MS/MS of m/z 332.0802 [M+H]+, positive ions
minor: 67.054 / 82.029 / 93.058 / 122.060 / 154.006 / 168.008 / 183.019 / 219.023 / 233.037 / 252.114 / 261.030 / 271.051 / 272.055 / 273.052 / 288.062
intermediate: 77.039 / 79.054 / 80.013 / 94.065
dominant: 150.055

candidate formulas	C16H14ClN3O3 (+1.7 ppm), C7H15F5N3O4P (+2.7 ppm), C15H19Cl2NO3 (-3.9 ppm), C10H14F4N3O3P (+6.1 ppm); 76 CHNOPSFCl formulas within 10 ppm
formula	C16H14ClN3O3
fragments	94.065 C6H8N+, 79.054 C6H7+, 77.039 C6H5+
groups	methoxy; benzene ring; aryl chloride
smiles	C1CCc2c(-c3nc(-c4cccc(Cl)c4OC)no3)noc2C1
instrument	Bruker timsTOF Pro 2
collision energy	40 eV
ccs	173.0
